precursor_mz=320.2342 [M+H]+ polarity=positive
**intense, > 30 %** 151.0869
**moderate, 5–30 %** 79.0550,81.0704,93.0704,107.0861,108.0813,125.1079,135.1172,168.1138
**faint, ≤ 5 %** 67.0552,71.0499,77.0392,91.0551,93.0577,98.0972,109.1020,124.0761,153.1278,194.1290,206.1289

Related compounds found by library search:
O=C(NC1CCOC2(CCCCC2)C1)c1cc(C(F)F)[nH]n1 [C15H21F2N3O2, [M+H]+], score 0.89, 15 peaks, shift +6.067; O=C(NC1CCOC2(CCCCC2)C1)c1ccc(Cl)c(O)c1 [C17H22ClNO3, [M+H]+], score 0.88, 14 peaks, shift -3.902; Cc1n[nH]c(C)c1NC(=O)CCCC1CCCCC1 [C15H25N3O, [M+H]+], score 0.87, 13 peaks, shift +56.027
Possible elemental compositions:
C17H34ClNO2 (-2.8 ppm), C18H29N3O2 (+3.0 ppm), C11H26FN9O (+7.8 ppm), C23H29N (-9.6 ppm); 10 CHNOPSFCl formulas within 10 ppm
Formula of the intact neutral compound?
C18H29N3O2
Any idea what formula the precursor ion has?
C18H30N3O2+
Exercise: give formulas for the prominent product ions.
168.1138 C8H14N3O+; 151.0869 C8H11N2O+; 135.1172 C10H15+; 108.0813 C7H10N+; 93.0704 C7H9+
In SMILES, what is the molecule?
C1CCC(C)(C#N)CN1C(=O)NC1CCOC2(CCCCC2)C1
Instrument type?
Bruker timsTOF Pro 2
Collision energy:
40 eV
Collision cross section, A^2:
177.6
